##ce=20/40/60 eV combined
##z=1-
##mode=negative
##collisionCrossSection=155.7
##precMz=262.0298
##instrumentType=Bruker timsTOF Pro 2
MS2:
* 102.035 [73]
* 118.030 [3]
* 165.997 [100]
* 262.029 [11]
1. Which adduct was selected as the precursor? [M-H]-
2. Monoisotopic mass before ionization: 263.0365
3. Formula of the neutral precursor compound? C11H9N3O3S
4. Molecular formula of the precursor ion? C11H8N3O3S-
5. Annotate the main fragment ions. 165.997 C7H4NO2S-, 102.035 C7H4N-
6. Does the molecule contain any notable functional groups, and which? nitrile; sulfonamide; benzene ring
7. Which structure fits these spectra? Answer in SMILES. Cc1cc(NS(=O)(=O)c2cccc(C#N)c2)no1
8. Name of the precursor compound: 3-cyano-N-(5-methyl-1,2-oxazol-3-yl)benzene-1-sulfonamide
